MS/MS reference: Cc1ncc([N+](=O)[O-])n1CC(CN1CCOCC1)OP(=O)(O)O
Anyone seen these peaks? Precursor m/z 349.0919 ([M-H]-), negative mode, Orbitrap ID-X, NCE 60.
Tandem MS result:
78.9584 999
95.0245 21
95.9612 31
96.0323 75
96.9690 201
126.0302 386
